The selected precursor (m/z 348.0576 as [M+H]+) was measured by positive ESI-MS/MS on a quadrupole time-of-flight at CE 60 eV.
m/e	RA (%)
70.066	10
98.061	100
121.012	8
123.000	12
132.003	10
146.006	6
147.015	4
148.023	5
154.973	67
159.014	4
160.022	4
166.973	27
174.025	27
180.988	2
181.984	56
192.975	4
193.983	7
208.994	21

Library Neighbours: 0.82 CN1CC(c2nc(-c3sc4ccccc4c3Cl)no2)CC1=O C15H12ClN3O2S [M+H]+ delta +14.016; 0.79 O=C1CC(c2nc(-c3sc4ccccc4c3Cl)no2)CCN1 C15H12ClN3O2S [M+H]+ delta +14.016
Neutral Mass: 347.0495
Candidate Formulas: C12H17Cl2F2NO4 (+0.2 ppm), C11H17ClF2NO5P (+0.7 ppm), C16H14ClN3O2S (+2.3 ppm), C13H12ClF2N3O4 (+5.4 ppm), C14H13ClF3N3S (+9.3 ppm); 107 CHNOPSFCl formulas within 10 ppm
Formula: C16H14ClN3O2S
Fragments: 174.025 C9H6N2S+; 166.973 C8H4ClS+; 98.061 C5H8NO+
Smiles: O=C1CCCC(Cc2nc(-c3sc4ccccc4c3Cl)no2)N1
